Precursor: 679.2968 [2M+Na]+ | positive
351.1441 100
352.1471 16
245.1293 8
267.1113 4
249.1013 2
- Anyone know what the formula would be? C17H20N4O3
- Structure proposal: C1CN(C(=O)CN2CC(O)CC2c2nc(C)no2)c2ccccc21
- Instrument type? Bruker timsTOF Pro 2
- CE: 20/40/60 eV combined
- CCS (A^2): 244.0
